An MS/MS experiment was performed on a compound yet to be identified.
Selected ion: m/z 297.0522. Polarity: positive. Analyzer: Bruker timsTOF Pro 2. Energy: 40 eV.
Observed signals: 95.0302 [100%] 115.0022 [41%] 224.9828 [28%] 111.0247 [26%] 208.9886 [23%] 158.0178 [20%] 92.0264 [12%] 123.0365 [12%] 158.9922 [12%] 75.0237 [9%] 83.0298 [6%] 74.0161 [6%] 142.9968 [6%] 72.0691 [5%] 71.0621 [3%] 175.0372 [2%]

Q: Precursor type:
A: [M+H]+
Q: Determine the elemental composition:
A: C10H11F3N2O3S
Q: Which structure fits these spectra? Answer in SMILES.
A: O=S(=O)(NC1CNC1)c1ccccc1OC(F)(F)F
